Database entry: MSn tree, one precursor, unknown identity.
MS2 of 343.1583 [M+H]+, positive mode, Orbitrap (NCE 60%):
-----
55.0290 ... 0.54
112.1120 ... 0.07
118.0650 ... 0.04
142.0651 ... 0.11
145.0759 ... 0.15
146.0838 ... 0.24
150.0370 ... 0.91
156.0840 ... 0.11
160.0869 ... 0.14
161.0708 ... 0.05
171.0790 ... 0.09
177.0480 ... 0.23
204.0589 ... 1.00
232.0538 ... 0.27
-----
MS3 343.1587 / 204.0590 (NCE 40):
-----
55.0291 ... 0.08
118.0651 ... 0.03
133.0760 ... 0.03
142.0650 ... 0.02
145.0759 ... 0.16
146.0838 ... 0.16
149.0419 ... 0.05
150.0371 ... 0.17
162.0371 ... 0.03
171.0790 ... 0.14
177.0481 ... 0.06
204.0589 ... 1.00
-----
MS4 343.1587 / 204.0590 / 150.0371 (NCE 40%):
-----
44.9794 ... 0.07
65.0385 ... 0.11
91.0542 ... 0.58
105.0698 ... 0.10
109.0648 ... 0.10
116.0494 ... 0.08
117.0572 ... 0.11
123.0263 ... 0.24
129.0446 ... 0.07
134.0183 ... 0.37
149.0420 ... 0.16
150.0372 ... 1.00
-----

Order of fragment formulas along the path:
C18H23N4OS+, minus C8H13NO gives C10H10N3S+, minus C2H2N2 gives C8H8NS+
Formula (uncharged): C18H22N4OS. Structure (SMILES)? Cc1ccc(-n2cnnc2SCC(=O)N2CCC(C3CC3)C2)cc1.
